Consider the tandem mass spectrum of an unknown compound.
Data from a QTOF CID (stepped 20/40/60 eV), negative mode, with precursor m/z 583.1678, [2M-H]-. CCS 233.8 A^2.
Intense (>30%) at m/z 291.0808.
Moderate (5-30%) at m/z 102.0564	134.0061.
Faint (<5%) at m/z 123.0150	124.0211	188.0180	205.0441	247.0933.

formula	C14H16N2O3S
smiles	c12ccccc1sc(CCC(=O)NCCCC(=O)O)n2
